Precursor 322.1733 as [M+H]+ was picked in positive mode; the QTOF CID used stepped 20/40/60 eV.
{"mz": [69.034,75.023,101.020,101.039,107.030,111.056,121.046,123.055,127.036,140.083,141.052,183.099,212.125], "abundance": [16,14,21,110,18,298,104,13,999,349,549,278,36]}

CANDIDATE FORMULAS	C12H19N9O2 (-0.5 ppm), C12H27N5OS2 (+1.0 ppm), C17H21F2N3O (+2.4 ppm), C11H24ClN7O2 (-6.2 ppm), C13H28N3O2PS (+6.3 ppm); 24 CHNOPSFCl formulas within 10 ppm
FORMULA	C17H21F2N3O
RDBE	8
SMILES	c1(F)ccc(C(NCc2nnc(C3CC3)o2)C(C)(C)C)c(F)c1
